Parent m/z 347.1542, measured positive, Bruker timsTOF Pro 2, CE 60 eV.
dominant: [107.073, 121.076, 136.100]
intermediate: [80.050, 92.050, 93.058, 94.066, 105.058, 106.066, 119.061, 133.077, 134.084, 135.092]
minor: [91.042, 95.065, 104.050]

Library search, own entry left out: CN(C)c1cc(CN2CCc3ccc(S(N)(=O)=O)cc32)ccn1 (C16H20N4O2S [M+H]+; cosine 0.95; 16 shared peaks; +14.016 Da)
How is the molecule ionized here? [M+H]+
Give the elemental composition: C17H22N4O2S
Give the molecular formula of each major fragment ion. 136.100 C8H12N2+, 134.084 C8H10N2+, 121.076 C7H9N2+, 94.066 C6H8N+, 93.058 C6H7N+
Write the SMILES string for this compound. CNS(=O)(=O)c1ccc2c(c1)N(Cc1ccnc(N(C)C)c1)CC2
